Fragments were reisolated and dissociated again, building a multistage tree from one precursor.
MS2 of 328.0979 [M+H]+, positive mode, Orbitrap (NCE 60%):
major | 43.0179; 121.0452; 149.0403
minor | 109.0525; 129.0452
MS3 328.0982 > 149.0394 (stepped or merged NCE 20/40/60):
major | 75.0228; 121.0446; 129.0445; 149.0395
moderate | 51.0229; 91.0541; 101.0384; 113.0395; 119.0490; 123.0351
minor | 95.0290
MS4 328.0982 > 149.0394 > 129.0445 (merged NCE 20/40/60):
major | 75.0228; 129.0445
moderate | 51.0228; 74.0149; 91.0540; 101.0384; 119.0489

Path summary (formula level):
C18H15FNO4+ -(C9H9NO3)-> C9H6FO+
formula: C18H14FNO4
smiles: CC(=O)C1=C(O)C(=O)N(c2ccc(O)cc2)C1c1cccc(F)c1
